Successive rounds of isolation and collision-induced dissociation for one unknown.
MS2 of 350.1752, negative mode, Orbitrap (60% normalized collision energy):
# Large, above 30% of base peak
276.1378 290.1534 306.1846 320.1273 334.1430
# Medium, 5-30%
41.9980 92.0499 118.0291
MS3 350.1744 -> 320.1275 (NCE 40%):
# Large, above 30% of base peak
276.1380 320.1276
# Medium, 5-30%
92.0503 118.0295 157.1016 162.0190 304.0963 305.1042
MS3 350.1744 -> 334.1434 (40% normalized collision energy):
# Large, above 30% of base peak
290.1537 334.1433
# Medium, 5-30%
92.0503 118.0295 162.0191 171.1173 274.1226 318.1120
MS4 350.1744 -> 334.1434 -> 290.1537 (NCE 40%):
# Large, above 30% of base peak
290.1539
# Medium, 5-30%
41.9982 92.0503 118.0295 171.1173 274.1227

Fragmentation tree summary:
C22H24NO3- -(C2H6)-> C20H18NO3-
C22H24NO3- -(CH4)-> C21H20NO3- -(CO2)-> C20H20NO-
adduct	[M-H]-
formula	C22H25NO3
class	Benzene and substituted derivatives / Anilides
smiles	CC1(C)CCC(C)(C)c2cc(C(=O)Nc3ccc(C(=O)O)cc3)ccc21
